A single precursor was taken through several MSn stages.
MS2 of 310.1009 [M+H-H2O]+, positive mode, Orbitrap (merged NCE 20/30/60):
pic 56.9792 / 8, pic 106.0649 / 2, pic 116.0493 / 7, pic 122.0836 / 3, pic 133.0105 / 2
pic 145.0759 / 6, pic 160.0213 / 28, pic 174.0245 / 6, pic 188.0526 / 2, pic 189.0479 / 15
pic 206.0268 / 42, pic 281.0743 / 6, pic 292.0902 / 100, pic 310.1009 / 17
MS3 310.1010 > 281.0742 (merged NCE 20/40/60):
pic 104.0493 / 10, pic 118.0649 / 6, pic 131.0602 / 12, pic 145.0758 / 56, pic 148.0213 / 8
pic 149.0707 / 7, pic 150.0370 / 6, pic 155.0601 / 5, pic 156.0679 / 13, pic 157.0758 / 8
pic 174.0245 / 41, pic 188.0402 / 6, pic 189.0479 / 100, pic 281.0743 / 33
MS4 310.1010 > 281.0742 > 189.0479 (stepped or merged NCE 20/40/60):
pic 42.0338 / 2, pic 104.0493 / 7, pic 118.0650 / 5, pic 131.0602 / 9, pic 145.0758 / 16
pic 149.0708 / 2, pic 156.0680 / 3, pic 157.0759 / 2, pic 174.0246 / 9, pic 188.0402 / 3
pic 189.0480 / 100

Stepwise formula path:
C17H16N3OS+ -(CH3N)-> C16H13N2OS+ -(C6H4O)-> C10H9N2S+
- Deduce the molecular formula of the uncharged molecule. C17H17N3O2S
- Structure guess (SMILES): c1ccc(C(O)CNC(=O)c2csc(-c3ccccc3)n2)n1C
